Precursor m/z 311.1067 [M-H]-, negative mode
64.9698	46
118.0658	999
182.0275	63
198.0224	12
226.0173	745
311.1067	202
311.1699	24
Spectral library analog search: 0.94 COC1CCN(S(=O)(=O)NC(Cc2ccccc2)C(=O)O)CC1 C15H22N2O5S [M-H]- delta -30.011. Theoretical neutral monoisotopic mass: 312.1144. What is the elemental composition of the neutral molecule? C14H20N2O4S. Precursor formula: C14H19N2O4S-. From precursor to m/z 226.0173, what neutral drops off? C5H11N. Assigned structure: CC1CCCN1S(=O)(=O)NC(Cc1ccccc1)C(=O)O. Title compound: (2R)-2-{[(2-methylpyrrolidin-1-yl)sulfonyl]amino}-3-phenylpropanoic acid. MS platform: Orbitrap ID-X. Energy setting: NCE 15%.
